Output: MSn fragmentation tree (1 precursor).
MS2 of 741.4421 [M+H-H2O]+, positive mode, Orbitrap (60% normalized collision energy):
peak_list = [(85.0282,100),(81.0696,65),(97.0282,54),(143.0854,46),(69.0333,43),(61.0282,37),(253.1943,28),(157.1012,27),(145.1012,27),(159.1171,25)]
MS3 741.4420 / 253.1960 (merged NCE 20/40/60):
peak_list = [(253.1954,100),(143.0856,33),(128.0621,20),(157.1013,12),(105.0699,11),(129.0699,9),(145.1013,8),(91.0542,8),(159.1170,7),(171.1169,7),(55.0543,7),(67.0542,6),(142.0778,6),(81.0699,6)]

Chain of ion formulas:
C39H65O13+, minus C20H40O13 gives C19H25+
{"formula": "C39H66O14", "class": "Lipids and lipid-like molecules / Steroids and steroid derivatives", "np_class": "Terpenoids > Steroids > Furostane steroids", "name": "Anemarrhenasaponin I", "smiles": "CC(C)CCC1(O)OC2C(O)C3C4CCC5CC(OC6OC(CO)C(O)C(O)C6OC6OC(CO)C(O)C(O)C6O)CCC5(C)C4CCC3(C)C2C1C", "reported_from": "Anemarrhena asphodeloides"}
